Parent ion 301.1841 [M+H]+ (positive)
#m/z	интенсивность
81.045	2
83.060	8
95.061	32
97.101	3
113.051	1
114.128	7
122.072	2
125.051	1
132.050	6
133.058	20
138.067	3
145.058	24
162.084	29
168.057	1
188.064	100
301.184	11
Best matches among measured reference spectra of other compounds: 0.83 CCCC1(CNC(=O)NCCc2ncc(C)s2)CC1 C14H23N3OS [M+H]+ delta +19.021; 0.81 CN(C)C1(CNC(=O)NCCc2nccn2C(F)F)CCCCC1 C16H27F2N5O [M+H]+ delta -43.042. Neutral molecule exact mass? 300.1762. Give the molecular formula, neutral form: C14H22F2N4O. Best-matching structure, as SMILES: C1CCCC1(C)CNC(=O)NCCc1nccn1C(F)F. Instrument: Bruker timsTOF Pro 2. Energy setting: 20/40/60 eV combined. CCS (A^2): 173.2.
